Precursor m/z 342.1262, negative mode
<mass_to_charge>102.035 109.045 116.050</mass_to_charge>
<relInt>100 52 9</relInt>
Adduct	[M+HCOO]-
Neutral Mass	297.1277
Candidate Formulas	C17H16FN3O (+0.9 ppm), C10H24N3O3PS (+1.3 ppm), C9H20FN5O3S (+3.1 ppm), C10H13F2N9 (+6.1 ppm), C12H25ClNO3P (+6.5 ppm); 27 CHNOPSFCl formulas within 10 ppm
Formula	C17H16FN3O
Fragments	116.050 C8H6N-, 109.045 C7H6F-, 102.035 C7H4N-
Groups	nitrile; urea; benzene ring; aryl fluoride
Smiles	N#Cc1ccc(CNC(=O)NCCc2cccc(F)c2)cc1
Instrument	Bruker timsTOF Pro 2
Collision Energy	60 eV
Ccs	195.6
